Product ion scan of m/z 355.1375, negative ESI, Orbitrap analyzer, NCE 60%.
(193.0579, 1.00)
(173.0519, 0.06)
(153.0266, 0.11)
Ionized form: [M-H]-. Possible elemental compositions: C12H26FN4O3PS (+0.1 ppm), C19H18F2N4O (-0.3 ppm), C9H16F4N10O (+0.9 ppm), C11H20ClF3N8 (-1.1 ppm); 39 CHNOPSFCl formulas within 5 ppm. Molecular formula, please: C19H18F2N4O. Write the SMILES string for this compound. Cc1cc(NC(=O)Nc2ccc(N(C)C)cc2)c2cc(F)cc(F)c2n1.
